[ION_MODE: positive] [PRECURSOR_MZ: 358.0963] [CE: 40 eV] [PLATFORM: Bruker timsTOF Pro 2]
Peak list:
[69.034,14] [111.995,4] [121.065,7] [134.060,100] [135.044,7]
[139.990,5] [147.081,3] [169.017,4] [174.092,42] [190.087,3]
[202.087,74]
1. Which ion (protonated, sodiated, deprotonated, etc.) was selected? [M+H]+
2. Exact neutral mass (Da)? 357.0880
3. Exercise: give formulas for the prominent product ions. 202.087 C12H12NO2+; 174.092 C11H12NO+; 139.990 C6H3ClNO+; 134.060 C8H8NO+; 111.995 C5H3ClN+
4. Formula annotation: C18H16ClN3O3
5. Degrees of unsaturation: 12
6. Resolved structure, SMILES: COc1ccc(-c2nc(CCNC(=O)c3cc(Cl)ccn3)co2)cc1
